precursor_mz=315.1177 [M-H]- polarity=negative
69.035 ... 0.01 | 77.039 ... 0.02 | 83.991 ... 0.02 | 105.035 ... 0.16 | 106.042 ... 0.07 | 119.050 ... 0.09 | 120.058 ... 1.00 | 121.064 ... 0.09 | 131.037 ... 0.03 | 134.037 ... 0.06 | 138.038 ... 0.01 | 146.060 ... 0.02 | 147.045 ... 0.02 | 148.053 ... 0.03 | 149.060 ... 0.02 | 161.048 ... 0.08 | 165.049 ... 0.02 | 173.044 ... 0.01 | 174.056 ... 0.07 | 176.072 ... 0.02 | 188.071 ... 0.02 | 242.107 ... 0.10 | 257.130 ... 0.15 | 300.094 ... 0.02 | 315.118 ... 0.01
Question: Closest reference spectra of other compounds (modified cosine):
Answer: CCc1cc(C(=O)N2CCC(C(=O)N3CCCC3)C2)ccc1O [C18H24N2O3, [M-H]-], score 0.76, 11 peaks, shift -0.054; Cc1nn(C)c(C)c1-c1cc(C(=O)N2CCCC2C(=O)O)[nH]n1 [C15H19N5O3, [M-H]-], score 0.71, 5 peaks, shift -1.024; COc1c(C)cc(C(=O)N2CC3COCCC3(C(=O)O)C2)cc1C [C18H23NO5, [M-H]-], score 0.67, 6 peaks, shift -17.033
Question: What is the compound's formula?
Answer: C17H20N2O2S
Question: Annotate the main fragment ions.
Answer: 120.058 C8H8O-; 119.050 C8H7O-; 105.035 C7H5O-
Question: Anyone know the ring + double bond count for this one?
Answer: 9
Question: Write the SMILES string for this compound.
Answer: c1c(C(=O)N2CCC(c3nccs3)CC2)ccc(O)c1CC
Question: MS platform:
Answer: Bruker timsTOF Pro 2
Question: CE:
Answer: 60 eV
Question: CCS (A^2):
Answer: 184.4
